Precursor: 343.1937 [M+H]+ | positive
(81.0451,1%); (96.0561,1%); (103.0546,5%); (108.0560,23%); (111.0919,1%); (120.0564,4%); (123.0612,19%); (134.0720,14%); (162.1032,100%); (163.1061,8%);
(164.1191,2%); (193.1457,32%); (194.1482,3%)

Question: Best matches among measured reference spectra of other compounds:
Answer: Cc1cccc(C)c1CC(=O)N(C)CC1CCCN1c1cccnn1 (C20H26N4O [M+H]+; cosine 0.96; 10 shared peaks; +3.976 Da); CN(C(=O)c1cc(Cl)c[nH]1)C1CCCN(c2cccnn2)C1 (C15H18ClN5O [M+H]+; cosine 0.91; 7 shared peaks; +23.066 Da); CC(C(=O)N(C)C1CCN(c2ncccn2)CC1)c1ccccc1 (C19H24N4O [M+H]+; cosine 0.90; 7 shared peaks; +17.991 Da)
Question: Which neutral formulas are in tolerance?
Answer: C13H31ClN4O2S (+2.3 ppm), C19H23FN4O (+2.4 ppm), C14H32ClN2O3P (+7.4 ppm); 41 CHNOPSFCl formulas within 10 ppm
Question: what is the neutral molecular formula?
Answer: C19H23FN4O
Question: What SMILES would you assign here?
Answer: C(C)(C(=O)N(C)C1CCCN(c2cccnn2)C1)c1cccc(F)c1
Question: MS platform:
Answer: Bruker timsTOF Pro 2
Question: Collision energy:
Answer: 40 eV
Question: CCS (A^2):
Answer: 182.4
